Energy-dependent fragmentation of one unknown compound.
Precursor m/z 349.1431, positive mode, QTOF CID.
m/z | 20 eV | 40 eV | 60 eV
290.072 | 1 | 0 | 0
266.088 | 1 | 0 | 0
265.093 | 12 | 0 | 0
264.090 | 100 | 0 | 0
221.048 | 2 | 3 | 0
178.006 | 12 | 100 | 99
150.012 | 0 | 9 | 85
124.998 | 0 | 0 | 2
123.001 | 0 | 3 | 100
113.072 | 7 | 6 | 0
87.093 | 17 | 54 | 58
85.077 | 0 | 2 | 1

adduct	[M+H]+
fragments	264.090 C13H15ClN3O+, 178.006 C9H5ClNO+, 150.012 C8H5ClN+, 87.093 C4H11N2+
formula	C17H21ClN4O2
smiles	CC(C)NC(=O)N1CCN(C(=O)c2cc3cc(Cl)ccc3[nH]2)CC1
